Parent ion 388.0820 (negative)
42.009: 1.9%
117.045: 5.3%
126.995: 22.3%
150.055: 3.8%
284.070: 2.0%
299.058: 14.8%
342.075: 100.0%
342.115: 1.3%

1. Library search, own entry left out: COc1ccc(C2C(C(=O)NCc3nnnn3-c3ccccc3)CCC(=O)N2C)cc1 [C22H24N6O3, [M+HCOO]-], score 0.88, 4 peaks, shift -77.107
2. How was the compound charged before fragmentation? [M+HCOO]-
3. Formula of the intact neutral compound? C16H14ClN5O2
4. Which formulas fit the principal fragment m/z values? 342.075 C16H13ClN5O2-; 126.995 C6H4ClO-
5. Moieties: amide; benzene ring; aryl chloride
6. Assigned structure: c1ccccc1-n1nnnc1CNC(=O)COc1ccc(Cl)cc1
7. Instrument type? Orbitrap ID-X
8. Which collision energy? 15% (normalized)
